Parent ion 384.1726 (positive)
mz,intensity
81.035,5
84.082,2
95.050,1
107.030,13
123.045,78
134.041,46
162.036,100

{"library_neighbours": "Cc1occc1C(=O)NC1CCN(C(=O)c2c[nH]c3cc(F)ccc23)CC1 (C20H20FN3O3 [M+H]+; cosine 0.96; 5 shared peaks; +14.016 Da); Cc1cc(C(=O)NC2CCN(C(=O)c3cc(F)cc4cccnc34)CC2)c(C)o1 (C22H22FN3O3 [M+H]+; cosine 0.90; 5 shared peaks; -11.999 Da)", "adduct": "[M+H]+", "formula": "C21H22FN3O3", "smiles": "C1CN(C(=O)c2c[nH]c3cc(F)ccc23)CCC1NC(=O)c1cc(C)oc1C", "instrument": "Bruker timsTOF Pro 2", "collision_energy": "60 eV", "ccs": "196.6"}
